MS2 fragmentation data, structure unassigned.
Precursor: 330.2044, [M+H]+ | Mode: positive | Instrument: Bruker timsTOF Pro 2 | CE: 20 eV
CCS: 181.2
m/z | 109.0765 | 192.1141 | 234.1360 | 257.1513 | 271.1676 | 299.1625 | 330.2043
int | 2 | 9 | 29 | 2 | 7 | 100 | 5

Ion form [M+H]+; neutral M computed as 330.2044 - 1.0073 = 329.1971.
A 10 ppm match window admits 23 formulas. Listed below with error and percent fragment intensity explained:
C18H26F3NO +1.4 ppm, 72%
C16H23N7O +2.2 ppm, 100%
C12H28FN3O6 +2.8 ppm, 73%
C16H31N3S2 +3.6 ppm, 88%
C21H25F2N +4.9 ppm, 67%
Fragment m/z 192.1141 (C10H14N3O+) is derivable from C16H23N7O only; C16H31N3S2 lacks the atoms for it.
Fragment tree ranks C16H23N7O first (+2.2 ppm, RDBE 9).
Main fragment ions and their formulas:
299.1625 C15H19N6O+, loss of methylamine (CH5N)
271.1676 C14H19N6+, loss of C2H5NO
234.1360 C11H16N5O+, loss of C5H8N2
192.1141 C10H14N3O+, loss of C6H10N4
All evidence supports C16H23N7O with the connectivity Cc1c(C2C(NCc3nc(C4CC4)n[nH]3)CC(=O)N2C)cnn1C.
